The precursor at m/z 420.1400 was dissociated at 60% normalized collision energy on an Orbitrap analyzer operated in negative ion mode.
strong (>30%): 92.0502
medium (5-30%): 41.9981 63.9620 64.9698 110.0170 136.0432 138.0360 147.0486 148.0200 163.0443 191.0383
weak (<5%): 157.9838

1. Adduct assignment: [M-H]-
2. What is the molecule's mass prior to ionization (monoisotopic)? 421.1472
3. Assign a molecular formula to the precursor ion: C20H23FN3O4S-
4. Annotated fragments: 92.0502 C6H6N-, 64.9698 HO2S-, 41.9981 CNO-
5. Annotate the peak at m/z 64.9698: HO2S-
6. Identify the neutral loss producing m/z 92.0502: C14H17FN2O4S
7. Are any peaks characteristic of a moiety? 41.9981 = cyanate
8. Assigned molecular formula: C20H24FN3O4S
9. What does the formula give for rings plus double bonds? 10
10. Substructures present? amide, sulfonamide, benzene ring, aryl fluoride
11. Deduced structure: CCN(CC)S(=O)(=O)c1cc(C(=O)NC(C)C(=O)Nc2ccccc2)ccc1F
